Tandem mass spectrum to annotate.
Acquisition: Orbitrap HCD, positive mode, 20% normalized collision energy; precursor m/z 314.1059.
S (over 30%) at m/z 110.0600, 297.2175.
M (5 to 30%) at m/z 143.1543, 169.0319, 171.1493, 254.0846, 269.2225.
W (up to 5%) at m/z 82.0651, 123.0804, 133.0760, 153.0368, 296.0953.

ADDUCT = [M+H]+
FORMULA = C14H19NO5S
GROUPS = carboxylic acid; sulfonamide; benzene ring; morpholine
SMILES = c1cc(C)c(C)cc1S(=O)(=O)N1CCOC(CC(=O)O)C1
